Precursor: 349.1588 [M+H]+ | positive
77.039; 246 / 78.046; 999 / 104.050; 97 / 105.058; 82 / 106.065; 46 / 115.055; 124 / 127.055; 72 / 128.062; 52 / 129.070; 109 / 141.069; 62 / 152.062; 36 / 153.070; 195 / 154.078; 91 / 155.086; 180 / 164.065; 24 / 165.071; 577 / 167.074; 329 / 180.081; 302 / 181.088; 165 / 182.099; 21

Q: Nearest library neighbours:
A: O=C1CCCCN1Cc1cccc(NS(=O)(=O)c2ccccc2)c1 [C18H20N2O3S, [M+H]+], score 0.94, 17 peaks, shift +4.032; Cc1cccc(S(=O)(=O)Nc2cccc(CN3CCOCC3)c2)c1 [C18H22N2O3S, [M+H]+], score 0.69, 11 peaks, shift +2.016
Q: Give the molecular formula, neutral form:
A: C18H24N2O3S
Q: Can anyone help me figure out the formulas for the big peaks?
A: 155.086 C12H11+; 115.055 C9H7+; 106.065 C7H8N+; 105.058 C7H7N+; 104.050 C7H6N+; 78.046 C6H6+; 77.039 C6H5+
Q: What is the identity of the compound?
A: N-[3-({[(2R)-2-hydroxybutyl](methyl)amino}methyl)phenyl]benzenesulfonamide
Q: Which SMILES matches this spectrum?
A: CCC(O)CN(C)Cc1cccc(NS(=O)(=O)c2ccccc2)c1
Q: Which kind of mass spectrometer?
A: Bruker timsTOF Pro 2
Q: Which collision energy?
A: 60 eV
Q: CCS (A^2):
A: 180.3
